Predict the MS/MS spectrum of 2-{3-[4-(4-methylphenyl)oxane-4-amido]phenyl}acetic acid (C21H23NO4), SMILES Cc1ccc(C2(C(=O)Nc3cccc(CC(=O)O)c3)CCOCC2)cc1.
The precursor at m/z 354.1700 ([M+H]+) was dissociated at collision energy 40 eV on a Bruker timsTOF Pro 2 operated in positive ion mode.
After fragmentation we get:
x:83.049 height:0.11
x:105.070 height:1.00
x:117.070 height:0.67
x:119.086 height:0.73
x:131.086 height:0.58
x:142.078 height:0.16
x:145.102 height:0.80
x:147.081 height:0.16
x:157.102 height:0.30
x:175.113 height:0.26
